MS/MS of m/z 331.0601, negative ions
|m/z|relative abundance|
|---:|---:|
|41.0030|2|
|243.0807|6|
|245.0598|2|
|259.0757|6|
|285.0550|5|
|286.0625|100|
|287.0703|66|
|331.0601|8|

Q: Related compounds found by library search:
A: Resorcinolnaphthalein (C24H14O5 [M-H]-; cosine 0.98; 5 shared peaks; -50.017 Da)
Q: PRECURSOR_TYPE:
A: [M-H]-
Q: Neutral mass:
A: 332.0685
Q: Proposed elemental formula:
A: C20H12O5
Q: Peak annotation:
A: 287.0703 C19H11O3-, 286.0625 C19H10O3-, 243.0807 C18H11O-
Q: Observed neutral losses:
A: CO2 (carbon dioxide) to 287.0703
Q: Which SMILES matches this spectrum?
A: C1(=O)OC2(c3ccc(O)cc3Oc3cc(O)ccc32)c2ccccc21
Q: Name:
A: fluorescein
Q: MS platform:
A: Orbitrap ID-X
Q: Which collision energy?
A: NCE 30%
